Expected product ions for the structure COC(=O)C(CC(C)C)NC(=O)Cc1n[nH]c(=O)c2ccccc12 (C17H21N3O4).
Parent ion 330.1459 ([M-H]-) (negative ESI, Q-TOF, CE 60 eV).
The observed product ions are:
101.040 2
102.035 8
131.061 8 C8H7N2-
159.057 100 C9H7N2O-
